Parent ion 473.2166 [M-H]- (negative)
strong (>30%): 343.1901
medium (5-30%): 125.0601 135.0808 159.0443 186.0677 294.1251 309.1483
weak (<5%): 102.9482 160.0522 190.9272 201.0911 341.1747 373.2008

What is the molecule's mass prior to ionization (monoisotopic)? 474.2254. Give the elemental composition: C26H34O8. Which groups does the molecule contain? carboxylic acid; ester; ketone; alcohol; steroid-type tetracycle. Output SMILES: CC1CC2C(C(O)CC3(C)C2CCC3(O)C(=O)COC(=O)CCC(=O)O)C2(C)C=CC(=O)C=C12. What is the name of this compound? Methylprednisolone hemisuccinate. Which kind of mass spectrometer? Orbitrap ID-X. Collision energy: stepped or merged NCE 15/20/60.
